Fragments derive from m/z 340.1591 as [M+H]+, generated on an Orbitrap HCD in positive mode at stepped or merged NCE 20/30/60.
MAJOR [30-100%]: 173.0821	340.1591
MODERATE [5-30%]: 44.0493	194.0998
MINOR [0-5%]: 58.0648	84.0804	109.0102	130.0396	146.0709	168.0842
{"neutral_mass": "339.1518", "precursor_ion": "C18H22N5S+", "diagnostic_ions": "84.0804 = tetrahydropyridinium (piperidine type)", "formula": "C18H21N5S", "rdbe": "11", "groups": "tertiary amine; aniline nitrogen; pyridine; piperidine; thiophene; pyrimidine", "smiles": "c1csc(C2CCN(CCNc3ncnc4cnccc34)CC2)c1"}
